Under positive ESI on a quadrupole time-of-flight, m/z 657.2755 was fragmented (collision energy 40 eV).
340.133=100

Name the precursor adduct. [2M+Na]+
Based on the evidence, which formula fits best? C18H20FNO3
What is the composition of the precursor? C36H40F2N2NaO6+
